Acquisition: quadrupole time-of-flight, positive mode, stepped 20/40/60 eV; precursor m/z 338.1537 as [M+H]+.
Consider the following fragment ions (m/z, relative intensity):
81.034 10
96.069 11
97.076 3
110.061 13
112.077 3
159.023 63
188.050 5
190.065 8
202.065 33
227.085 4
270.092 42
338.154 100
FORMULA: C16H23N3O3S
SMILES: Cc1nn(C2CCCC2)c(C)c1S(=O)(=O)N(C)Cc1ccco1
